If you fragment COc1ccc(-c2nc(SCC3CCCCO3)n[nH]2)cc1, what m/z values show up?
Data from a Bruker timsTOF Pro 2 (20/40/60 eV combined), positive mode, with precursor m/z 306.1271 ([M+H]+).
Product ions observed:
mz_values <- c(77.0388, 79.0542, 81.0701, 99.0809, 134.0606, 149.0713, 150.0789, 165.0363, 193.0314, 208.0549, 210.0517, 306.1276)
intensity_values <- c(4, 8, 9, 7, 26, 6, 4, 6, 6, 81, 5, 100)
Ion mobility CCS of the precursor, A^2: 171.5
